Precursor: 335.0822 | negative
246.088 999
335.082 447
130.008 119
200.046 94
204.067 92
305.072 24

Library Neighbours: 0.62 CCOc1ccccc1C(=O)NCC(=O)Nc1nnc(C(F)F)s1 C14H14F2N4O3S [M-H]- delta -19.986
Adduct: [M-H]-
Formula: C14H16N4O4S
Smiles: CCOc1ccccc1C(=O)NCC(=O)Nc1nnc(CO)s1
Instrument: Bruker timsTOF Pro 2
Collision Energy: 20 eV
Ccs: 177.4
